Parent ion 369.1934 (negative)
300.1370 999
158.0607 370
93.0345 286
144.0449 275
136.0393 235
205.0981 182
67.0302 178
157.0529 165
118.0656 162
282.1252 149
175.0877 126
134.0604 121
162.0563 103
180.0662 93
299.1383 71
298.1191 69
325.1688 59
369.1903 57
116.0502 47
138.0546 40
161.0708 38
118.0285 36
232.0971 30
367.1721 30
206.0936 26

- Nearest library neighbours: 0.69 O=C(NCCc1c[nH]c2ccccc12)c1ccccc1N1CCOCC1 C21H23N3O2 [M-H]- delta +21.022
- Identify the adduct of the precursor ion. [M-H]-
- Neutral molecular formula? C20H26N4O3
- Fragment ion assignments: 205.0981 C11H13N2O2-, 158.0607 C10H8NO-, 144.0449 C9H6NO-, 93.0345 C6H5O-, 67.0302 C3H3N2-
- Annotated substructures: amide; alcohol; aniline nitrogen; benzene ring; morpholine; pyrazole
- Structure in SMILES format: O=C(NC1CC(Cn2cccn2)CC1O)c1ccccc1N1CCOCC1
- Instrument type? Bruker timsTOF Pro 2
- CE: 40 eV
- CCS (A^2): 192.0
